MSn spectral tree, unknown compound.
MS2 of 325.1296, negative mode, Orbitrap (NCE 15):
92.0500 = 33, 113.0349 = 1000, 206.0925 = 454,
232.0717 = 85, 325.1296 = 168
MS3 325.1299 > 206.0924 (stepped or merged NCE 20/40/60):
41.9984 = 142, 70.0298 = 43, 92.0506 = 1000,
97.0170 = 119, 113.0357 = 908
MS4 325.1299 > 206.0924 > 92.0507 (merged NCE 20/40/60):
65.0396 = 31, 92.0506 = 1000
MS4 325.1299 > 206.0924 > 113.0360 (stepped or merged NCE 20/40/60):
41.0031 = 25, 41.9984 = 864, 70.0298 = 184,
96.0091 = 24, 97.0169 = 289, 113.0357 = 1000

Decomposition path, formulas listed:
C17H17N4O3- -(C7H5NO)-> C10H12N3O2- -(C4H6N2O2)-> C6H6N-
C17H17N4O3- -(C7H5NO)-> C10H12N3O2- -(C6H7N)-> C4H5N2O2-
adduct	[M-H]-
formula	C17H18N4O3
smiles	O=C(NNC(=O)CCC(=O)Nc1ccccc1)Nc1ccccc1
